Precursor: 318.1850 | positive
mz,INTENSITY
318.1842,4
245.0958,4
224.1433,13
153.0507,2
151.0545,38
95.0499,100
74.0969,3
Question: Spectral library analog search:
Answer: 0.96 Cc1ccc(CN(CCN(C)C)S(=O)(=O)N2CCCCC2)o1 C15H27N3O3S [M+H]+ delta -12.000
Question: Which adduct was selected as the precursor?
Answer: [M+H]+
Question: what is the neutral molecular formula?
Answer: C14H27N3O3S
Question: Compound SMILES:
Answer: CCN(CC)S(=O)(=O)N(CCN(C)C)Cc1ccc(C)o1
Question: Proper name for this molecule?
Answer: {[2-(dimethylamino)ethyl][(5-methylfuran-2-yl)methyl]sulfamoyl}diethylamine
Question: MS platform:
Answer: Bruker timsTOF Pro 2
Question: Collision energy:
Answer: 20 eV
Question: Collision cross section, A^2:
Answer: 169.0
